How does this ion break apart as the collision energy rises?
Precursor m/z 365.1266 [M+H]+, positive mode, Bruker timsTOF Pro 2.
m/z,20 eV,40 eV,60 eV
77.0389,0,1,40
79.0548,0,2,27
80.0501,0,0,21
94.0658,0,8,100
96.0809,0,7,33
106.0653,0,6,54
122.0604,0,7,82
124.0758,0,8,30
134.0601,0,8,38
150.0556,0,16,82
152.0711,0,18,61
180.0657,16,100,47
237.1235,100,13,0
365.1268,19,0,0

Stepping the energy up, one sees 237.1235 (C12H17N2O3+) lose its lead to 94.0658 (C6H8N+).
Q: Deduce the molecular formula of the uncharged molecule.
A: C18H21ClN2O4
Q: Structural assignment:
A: CC(CNC(=O)c1coc(C2CCOCC2)n1)Oc1ccc(Cl)cc1
